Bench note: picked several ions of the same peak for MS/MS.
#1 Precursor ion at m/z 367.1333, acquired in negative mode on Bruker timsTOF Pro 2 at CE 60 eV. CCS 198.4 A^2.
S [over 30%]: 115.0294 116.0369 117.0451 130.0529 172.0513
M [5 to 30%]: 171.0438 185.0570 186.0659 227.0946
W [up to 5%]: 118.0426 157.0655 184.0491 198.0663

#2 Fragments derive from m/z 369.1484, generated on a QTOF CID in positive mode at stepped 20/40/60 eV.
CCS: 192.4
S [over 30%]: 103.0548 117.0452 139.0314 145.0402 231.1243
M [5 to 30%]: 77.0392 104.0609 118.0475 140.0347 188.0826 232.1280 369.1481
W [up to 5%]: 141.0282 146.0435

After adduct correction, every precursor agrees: 368.1406 from 367.1333 as [M-H]-; 368.1411 from 369.1484 as [M+H]+.
1. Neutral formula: C20H21ClN4O
2. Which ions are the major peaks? from the [M+H]+ precursor, 231.1243 C12H15N4O+; 145.0402 C8H5N2O+; 139.0314 C8H8Cl+; 117.0452 C7H5N2+; 103.0548 C8H7+
3. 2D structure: C1CN(C(=O)c2ccc3cc[nH]c3n2)CCN1C(C)c1ccc(Cl)cc1
